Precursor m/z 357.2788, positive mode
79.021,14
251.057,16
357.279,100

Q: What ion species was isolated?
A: [M+H-2H2O]+
Q: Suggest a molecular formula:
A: C24H40O4
Q: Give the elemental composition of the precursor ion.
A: C24H37O2+
Q: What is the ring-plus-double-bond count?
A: 5
Q: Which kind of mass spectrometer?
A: Orbitrap ID-X
Q: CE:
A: NCE 20%
